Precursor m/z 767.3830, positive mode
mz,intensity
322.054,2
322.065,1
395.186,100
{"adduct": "[2M+Na]+", "neutral_mass": "372.1962", "formula": "C20H25FN4O2", "instrument": "Bruker timsTOF Pro 2", "collision_energy": "40 eV", "ccs": "266.5"}
